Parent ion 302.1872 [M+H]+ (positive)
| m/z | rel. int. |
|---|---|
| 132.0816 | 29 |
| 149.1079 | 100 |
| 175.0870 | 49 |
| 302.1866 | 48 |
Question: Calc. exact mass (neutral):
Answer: 301.1790
Question: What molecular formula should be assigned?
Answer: C17H23N3O2
Question: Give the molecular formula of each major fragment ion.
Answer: 175.0870 C10H11N2O+; 149.1079 C9H13N2+; 132.0816 C9H10N+
Question: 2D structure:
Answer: O=C(NC1CCCc2cccnc21)NC1CC12CCOCC2
Question: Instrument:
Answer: Bruker timsTOF Pro 2
Question: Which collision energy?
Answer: 20 eV
Question: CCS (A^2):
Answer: 169.5
